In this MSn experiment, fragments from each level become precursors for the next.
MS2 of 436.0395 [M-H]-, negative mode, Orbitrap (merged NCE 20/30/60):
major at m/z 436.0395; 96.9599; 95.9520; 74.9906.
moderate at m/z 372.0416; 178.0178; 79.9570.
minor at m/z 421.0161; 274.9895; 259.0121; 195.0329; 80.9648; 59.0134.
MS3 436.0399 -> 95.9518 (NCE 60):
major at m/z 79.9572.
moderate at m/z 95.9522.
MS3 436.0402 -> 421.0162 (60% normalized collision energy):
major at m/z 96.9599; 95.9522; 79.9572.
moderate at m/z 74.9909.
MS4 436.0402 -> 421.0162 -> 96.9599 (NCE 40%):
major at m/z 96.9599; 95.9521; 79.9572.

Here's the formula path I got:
C12H22NO10S3- -(C12H22NO6S2)-> O4S-
C12H22NO10S3- -(CH3)-> C11H19NO10S3- -(C11H18NO6S2)-> HO4S-
FORMULA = C12H23NO10S3
NAME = Glucoraphanin
SMILES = C[S+]([O-])CCCCC(=NOS(=O)(=O)O)SC1OC(CO)C(O)C(O)C1O
MAIN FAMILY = Brassicaceae
